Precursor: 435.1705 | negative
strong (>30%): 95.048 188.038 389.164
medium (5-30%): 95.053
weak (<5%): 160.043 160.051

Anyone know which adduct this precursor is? [M+HCOO]-
Mass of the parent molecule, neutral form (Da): 390.1726
Formulas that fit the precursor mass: C19H26N4O3S (-0.7 ppm), C16H32F2O4S2 (+3.3 ppm), C17H28F5O2P (-6.2 ppm), C15H32Cl2N2O5 (+8.9 ppm), C14H32ClN2O6P (+9.3 ppm); 109 CHNOPSFCl formulas within 10 ppm
Molecular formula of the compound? C19H26N4O3S
Report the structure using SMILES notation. Cc1cn(C(C)c2ccccc2)nc1NC(=O)NCC1CCS(=O)(=O)CC1
Instrument: Bruker timsTOF Pro 2
Energy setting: stepped 20/40/60 eV
CCS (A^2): 215.6
